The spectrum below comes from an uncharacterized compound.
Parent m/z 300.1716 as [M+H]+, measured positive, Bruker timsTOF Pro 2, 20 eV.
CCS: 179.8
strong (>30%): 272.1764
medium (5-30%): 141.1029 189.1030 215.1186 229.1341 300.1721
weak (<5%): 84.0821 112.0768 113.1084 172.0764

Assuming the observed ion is [M+H]+, M is 300.1716 - 1.0073 = 299.1643 Da.
Searched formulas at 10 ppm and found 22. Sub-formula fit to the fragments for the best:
C9H23ClFN7O +2.2 ppm, 86%
C8H23FN7O2P +2.8 ppm, 94%
C17H21N3O2 +3.2 ppm, 94%
C9H25N5O4S +5.3 ppm, 86%
C10H18FN9O +8.3 ppm, 94%
Coverage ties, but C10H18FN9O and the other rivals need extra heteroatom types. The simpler C17H21N3O2 is right (+3.2 ppm; RDBE 9).
Annotated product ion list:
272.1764 C16H22N3O+, loss of carbon monoxide (CO)
229.1341 C14H17N2O+, loss of C3H5NO
215.1186 C13H15N2O+, loss of C4H7NO
189.1030 C11H13N2O+, loss of C6H9NO
172.0764 C11H10NO+, loss of C6H12N2O
141.1029 C7H13N2O+, loss of C10H9NO
113.1084 C6H13N2+, loss of C11H9NO2
112.0768 C6H10NO+, loss of C11H12N2O
Parts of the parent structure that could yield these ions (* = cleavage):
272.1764 *NCCN(Cc1cc(-c2ccc(C)cc2)no1)C(*)(C)C
229.1341 *N(Cc1cc(-c2ccc(C)cc2)no1)C(*)(C)C
215.1186 *CCN(*)Cc1cc(-c2ccc(C)cc2)no1
189.1030 *N(*)Cc1cc(-c2ccc(C)cc2)no1
Annotation: C1(=O)NCCN(Cc2cc(-c3ccc(C)cc3)no2)C1(C)C, C17H21N3O2
